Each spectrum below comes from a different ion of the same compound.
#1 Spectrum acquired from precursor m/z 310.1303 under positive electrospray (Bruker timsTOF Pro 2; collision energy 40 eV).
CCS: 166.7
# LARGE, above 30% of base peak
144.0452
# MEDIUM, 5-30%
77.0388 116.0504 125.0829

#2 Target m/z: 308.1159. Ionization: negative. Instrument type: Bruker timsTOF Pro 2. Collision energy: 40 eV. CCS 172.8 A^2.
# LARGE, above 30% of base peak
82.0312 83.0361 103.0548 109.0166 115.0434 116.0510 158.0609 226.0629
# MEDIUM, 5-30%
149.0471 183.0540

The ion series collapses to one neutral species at 309.1230 from 310.1303 as [M+H]+; 309.1232 from 308.1159 as [M-H]-.
Question: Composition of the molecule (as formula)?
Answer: C16H15N5O2
Question: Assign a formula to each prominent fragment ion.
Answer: from the [M-H]- precursor, 158.0609 C10H8NO-, 116.0510 C8H6N-, 115.0434 C8H5N-, 83.0361 C2H3N4-, 82.0312 C4H4NO-
Question: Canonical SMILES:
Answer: Cc1onc(-c2ccccc2)c1C(=O)Nc1nncn1C1CC1
